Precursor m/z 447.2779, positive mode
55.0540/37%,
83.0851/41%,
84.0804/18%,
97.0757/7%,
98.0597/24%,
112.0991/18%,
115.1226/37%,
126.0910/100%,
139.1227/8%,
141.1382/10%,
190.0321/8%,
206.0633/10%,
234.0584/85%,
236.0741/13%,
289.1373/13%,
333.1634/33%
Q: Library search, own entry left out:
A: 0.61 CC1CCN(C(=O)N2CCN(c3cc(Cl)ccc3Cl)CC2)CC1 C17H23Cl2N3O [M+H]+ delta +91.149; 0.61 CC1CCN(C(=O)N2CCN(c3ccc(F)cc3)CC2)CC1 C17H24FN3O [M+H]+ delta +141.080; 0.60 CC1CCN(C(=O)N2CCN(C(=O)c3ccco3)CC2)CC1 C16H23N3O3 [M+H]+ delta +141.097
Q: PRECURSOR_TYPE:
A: [M+H]+
Q: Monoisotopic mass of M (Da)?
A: 446.2715
Q: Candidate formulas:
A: C24H38N4O2S (-2.1 ppm), C19H41F2N2O5P (-3.3 ppm), C20H39F4N2O2P (+4.7 ppm); 44 CHNOPSFCl formulas within 5 ppm
Q: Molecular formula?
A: C24H38N4O2S
Q: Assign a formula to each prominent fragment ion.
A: 234.0584 C12H12NO2S+, 126.0910 C7H12NO+, 115.1226 C6H15N2+, 83.0851 C6H11+, 55.0540 C4H7+
Q: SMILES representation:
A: CCN1CCN(CCNC(=O)C2CCc3sc(C(=O)N4CCC(C)CC4)cc3C2)CC1
Q: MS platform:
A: Orbitrap ID-X
Q: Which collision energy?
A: 60% (normalized)
